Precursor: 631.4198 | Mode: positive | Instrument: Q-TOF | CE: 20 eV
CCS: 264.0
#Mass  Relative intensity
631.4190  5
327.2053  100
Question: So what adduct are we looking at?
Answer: [2M+Na]+
Question: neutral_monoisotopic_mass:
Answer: 304.2151
Question: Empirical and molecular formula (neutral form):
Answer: C18H28N2O2
